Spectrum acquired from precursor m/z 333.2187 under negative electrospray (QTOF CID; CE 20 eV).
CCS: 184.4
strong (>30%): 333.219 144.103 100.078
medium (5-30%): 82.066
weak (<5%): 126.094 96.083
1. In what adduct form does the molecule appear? [M-H]-
2. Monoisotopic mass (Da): 334.2256
3. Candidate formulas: C19H30N2O3 (+1.0 ppm), C17H32F2N2S (+1.6 ppm), C16H31FN2O4 (-2.4 ppm), C13H31N6O2P (+4.1 ppm); 16 CHNOPSFCl formulas within 10 ppm
4. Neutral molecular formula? C19H30N2O3
5. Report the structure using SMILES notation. CC(O)CC1COCCN1C(=O)NCC(C)(C)Cc1ccccc1
6. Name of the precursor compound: N-(2,2-dimethyl-3-phenylpropyl)-3-(2-hydroxypropyl)morpholine-4-carboxamide
